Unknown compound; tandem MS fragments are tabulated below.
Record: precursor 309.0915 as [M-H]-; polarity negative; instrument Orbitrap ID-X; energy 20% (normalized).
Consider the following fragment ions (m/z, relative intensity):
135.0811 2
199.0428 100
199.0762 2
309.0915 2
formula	C14H18N2O4S
name	N-(3,5-dimethyl-1,2-oxazol-4-yl)-2-methoxy-3,5-dimethylbenzene-1-sulfonamide
smiles	COc1c(C)cc(C)cc1S(=O)(=O)Nc1c(C)noc1C
